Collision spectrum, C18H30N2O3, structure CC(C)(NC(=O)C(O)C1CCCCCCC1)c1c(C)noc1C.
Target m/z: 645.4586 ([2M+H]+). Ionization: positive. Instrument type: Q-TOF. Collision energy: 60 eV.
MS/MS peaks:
109.1028 (13%) C8H13+, 119.0714 (16%), 138.0924 (100%) C8H12NO+, 168.1402 (12%) C10H18NO+, 323.2317 (26%)
CCS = 248.9
